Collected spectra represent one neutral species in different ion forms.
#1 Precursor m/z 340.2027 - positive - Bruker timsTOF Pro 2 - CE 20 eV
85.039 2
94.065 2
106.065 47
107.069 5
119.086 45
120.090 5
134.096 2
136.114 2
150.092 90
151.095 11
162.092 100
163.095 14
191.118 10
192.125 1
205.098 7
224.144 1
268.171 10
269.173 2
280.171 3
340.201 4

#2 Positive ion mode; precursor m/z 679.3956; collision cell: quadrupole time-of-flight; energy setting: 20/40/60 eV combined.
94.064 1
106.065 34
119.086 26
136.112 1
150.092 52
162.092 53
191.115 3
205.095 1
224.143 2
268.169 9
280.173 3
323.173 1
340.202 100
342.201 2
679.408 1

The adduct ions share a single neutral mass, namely 339.1954 from 340.2027 as [M+H]+; 339.1942 from 679.3956 as [2M+H]+.
Which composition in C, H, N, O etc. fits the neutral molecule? C20H25N3O2
Major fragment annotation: from the [2M+H]+ precursor, 340.202 C20H26N3O2+; 162.092 C10H12NO+; 150.092 C9H12NO+; 119.086 C9H11+; 106.065 C7H8N+
Annotation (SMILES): c1cc(C(=O)NCC)ccc1CNC(=O)NCc1ccc(CC)cc1
